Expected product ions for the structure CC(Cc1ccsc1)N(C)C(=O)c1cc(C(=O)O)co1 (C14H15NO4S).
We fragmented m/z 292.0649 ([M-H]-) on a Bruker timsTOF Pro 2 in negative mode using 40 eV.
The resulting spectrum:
65.003 [15] 81.021 [9] 96.046 [82] 97.012 [27] 107.037 [5] 109.017 [32] 121.013 [9] 123.027 [64] 124.040 [100] 133.011 [10] 147.029 [7] 151.022 [12] 161.043 [6] 173.008 [6] 208.043 [39] 248.074 [19]
